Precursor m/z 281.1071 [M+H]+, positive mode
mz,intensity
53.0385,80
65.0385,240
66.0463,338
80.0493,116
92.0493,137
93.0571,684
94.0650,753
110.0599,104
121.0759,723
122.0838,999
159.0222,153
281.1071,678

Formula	C12H16N4O2S
Fragments	122.0838 C7H10N2+; 121.0759 C7H9N2+; 94.0650 C6H8N+
Rdbe	7
Smiles	CCn1cc(S(=O)(=O)N(C)c2cccc(C)n2)cn1
Instrument	Orbitrap ID-X, MSn scans merged into one pseudo-MS2
Collision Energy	NCE 20/30/40/60 merged
